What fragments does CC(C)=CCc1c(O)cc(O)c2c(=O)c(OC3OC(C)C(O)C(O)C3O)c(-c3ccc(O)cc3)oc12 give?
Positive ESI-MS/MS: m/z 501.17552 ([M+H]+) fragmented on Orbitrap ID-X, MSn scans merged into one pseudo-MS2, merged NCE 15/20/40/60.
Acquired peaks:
pic 299.05515 intensité 100 [C16H11O6+]
pic 355.11729 intensité 86 [C20H19O6+]
pic 121.02836 intensité 24
pic 173.05978 intensité 15
pic 229.04971 intensité 14 [C13H9O4+]
pic 71.04884 intensité 14 [C4H7O+]
pic 85.02804 intensité 11 [C4H5O2+]
pic 55.01781 intensité 8 [C3H3O+]
